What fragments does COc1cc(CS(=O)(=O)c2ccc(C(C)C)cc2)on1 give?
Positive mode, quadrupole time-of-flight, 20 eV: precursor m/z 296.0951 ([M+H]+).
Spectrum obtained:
large (above 30% of base peak) at m/z 113.0475 [C5H7NO2+],296.0954 [C14H18NO4S+].
medium (5-30%) at m/z 112.0396 [C5H6NO2+],128.0346,167.0529 [C9H11OS+],190.0865,236.0381 [C11H10NO3S+].
small (below 5%) at m/z 98.0239 [C4H4NO2+].
Ion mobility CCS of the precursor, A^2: 173.8
